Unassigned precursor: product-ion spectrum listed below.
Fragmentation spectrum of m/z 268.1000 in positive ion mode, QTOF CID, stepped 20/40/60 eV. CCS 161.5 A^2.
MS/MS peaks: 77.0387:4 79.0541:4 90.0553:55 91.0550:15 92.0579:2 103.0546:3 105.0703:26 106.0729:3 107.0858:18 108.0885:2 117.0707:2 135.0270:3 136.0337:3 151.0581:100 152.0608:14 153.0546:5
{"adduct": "[M+H]+", "formula": "C13H17NO3S", "groups": "carboxylic acid, amide, thioether, benzene ring", "smiles": "Cc1ccc(SCC(=O)NC(C)C(=O)O)c(C)c1", "name": "(2R)-2-{2-[(2,4-dimethylphenyl)sulfanyl]acetamido}propanoic acid"}
